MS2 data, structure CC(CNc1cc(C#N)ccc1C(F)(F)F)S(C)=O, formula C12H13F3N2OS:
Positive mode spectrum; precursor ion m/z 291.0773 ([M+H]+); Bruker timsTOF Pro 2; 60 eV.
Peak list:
102.034:6 125.020:43 132.025:20[C8H3FN+] 140.050:7[C10H6N+] 141.046:2 143.062:5 152.031:100[C8H4F2N+] 155.061:5[C10H7N2+] 159.036:24[C9H4FN2+] 179.042:10[C9H5F2N2+]
